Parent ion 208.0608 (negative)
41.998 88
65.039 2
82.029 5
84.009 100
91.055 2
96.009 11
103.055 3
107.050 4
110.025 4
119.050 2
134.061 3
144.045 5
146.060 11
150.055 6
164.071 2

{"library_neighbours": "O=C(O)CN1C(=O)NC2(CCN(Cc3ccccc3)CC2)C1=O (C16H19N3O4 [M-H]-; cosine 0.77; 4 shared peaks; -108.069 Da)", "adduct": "[M-H]-", "neutral_mass": "209.0688", "formula": "C10H11NO4", "precursor_ion": "C10H10NO4-", "smiles": "O=C(O)CN1C(=O)C2CC=CCC2C1=O", "instrument": "Orbitrap ID-X", "collision_energy": "NCE 60"}
